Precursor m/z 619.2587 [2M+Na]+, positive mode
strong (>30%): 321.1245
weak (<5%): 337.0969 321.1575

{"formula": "C15H15FN6", "fragments": "321.1245 C15H15FN6Na+", "instrument": "Bruker timsTOF Pro 2", "collision_energy": "20 eV", "ccs": "230.8"}
